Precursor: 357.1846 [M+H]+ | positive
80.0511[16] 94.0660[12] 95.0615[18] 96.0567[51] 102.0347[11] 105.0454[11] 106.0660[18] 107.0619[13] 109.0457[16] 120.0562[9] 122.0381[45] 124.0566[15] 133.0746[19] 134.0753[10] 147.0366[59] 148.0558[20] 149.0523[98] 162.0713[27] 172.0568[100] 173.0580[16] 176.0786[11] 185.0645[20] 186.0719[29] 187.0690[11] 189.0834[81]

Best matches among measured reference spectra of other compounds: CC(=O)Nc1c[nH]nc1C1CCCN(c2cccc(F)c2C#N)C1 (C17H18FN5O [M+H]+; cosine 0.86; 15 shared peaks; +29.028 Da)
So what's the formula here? C18H21FN6O
Putative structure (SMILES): CCNC(=O)Nc1c[nH]nc1C1CCCN(c2cccc(F)c2C#N)C1
Instrument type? Bruker timsTOF Pro 2
CE: 60 eV
Collision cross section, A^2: 183.4
